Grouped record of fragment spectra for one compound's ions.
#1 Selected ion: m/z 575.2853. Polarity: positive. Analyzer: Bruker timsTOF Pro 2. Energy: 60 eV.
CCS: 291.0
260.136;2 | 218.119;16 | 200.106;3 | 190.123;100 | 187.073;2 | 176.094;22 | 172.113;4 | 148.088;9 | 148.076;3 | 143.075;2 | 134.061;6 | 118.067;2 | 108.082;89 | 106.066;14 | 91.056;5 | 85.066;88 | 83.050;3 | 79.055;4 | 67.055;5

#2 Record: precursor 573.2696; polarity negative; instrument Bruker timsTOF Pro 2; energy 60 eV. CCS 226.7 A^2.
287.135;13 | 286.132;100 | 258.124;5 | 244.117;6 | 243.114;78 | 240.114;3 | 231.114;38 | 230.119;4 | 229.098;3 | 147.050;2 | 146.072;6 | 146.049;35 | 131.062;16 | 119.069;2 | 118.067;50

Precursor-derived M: 287.1390 from 575.2853 as [2M+H]+, 287.1384 from 573.2696 as [2M-H]-.
Formula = C14H17N5O2
Fragments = from the [2M-H]- precursor, 286.132 C14H16N5O2-, 118.067 C8H8N-
Smiles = CC1CCC(C(=O)Nc2cccc(Cc3nn[nH]n3)c2)O1
Name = rac-(2R,5R)-5-methyl-N-{3-[(2H-1,2,3,4-tetrazol-5-yl)methyl]phenyl}oxolane-2-carboxamide
